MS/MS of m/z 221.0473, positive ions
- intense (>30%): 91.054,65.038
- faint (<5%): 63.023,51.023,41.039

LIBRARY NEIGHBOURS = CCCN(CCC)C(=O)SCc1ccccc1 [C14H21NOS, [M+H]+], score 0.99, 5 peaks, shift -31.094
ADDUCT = [M+H]+
CANDIDATE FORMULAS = C11H9ClN2O (-1.4 ppm), C8H12O5S (-2.4 ppm), C5H10F2O7 (+2.6 ppm), C9H13FOS2 (+3.8 ppm); 7 CHNOPSFCl formulas within 5 ppm
FORMULA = C11H9ClN2O
DIAGNOSTIC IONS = 91.054 = benzyl/tropylium
RDBE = 8
SMILES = Clc1cc(OCc2ccccc2)cnn1
NAME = 5-(benzyloxy)-3-chloropyridazine
INSTRUMENT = Orbitrap ID-X, MSn scans merged into one pseudo-MS2
COLLISION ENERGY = NCE 15/20/40/60 merged
